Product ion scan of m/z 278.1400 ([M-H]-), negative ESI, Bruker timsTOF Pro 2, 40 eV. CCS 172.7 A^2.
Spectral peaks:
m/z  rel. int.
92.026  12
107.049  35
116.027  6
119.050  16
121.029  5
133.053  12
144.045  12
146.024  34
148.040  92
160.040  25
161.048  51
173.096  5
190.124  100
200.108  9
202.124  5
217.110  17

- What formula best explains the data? C15H21NO4
- Elemental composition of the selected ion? C15H20NO4-
- Proposed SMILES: COc1ccc(C(=O)N(CC(=O)O)CC(C)(C)C)cc1
